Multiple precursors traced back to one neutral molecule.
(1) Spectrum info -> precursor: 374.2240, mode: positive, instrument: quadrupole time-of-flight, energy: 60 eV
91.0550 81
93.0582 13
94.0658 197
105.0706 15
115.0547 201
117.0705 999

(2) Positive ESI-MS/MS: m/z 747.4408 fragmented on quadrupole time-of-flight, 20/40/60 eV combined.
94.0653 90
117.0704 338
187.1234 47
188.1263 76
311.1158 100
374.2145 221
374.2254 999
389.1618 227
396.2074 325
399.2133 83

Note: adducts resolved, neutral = 373.2167 from 374.2240 as [M+H]+, 373.2168 from 747.4408 as [2M+H]+.
FORMULA	C24H27N3O
FRAGMENTS	from the [2M+H]+ precursor, 374.2254 C24H28N3O+; 311.1158 C21H15N2O+; 187.1234 C12H15N2+; 117.0704 C9H9+; 94.0653 C6H8N+
SMILES	Cc1ccc(CN(C(=O)NCc2cccn2C)C2CCc3ccccc32)cc1
